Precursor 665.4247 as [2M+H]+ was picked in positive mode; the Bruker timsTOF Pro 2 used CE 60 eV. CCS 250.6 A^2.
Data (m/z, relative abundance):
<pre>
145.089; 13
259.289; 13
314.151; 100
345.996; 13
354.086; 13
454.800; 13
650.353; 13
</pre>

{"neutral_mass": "332.2100", "precursor_ion": "C38H57N4O6+", "fragments": "145.089 C10H11N+", "formula": "C19H28N2O3", "rdbe": "7", "groups": "amide; alcohol; primary amine; benzene ring; piperidine", "smiles": "CCOC1CC(O)C12CCN(C(=O)C(N)Cc1ccccc1)CC2"}
